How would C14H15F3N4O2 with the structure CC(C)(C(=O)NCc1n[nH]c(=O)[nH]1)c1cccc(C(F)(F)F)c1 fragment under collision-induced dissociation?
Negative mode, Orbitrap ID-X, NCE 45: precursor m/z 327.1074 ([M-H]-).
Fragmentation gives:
(41.9981 m/z, 54.8) | (68.0136 m/z, 18.8) | (96.0198 m/z, 50.3) | (139.0255 m/z, 100.0) | (150.0109 m/z, 26.3) | (161.0217 m/z, 18.9) | (187.0732 m/z, 26.0)
